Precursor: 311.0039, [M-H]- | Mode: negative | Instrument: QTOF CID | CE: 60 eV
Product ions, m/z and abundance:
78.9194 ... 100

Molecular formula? C12H13BrN2O3
Assign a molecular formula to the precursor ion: C12H12BrN2O3-
Peak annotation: 78.9194 Br-
Ring/double-bond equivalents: 7
Anyone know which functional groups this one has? carboxylic acid; amide; pyridine; piperidine; aryl bromide
What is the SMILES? O=C(O)C1CCCCN1C(=O)c1ccncc1Br
